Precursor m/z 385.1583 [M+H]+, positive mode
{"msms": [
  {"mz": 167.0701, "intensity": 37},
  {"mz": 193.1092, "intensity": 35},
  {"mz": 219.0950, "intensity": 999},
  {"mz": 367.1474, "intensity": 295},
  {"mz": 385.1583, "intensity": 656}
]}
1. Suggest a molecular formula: C21H24N2O3S
2. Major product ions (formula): 367.1474 C21H23N2O2S+; 219.0950 C12H15N2S+; 167.0701 C9H11O3+
3. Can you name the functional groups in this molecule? carboxylic acid, amide, benzene ring, thiazole
4. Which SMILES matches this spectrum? CC(C)c1ccc(-c2csc(NC(=O)C3C4CCC(C4)C3C(=O)O)n2)cc1
5. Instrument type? Orbitrap ID-X
6. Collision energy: 20% (normalized)
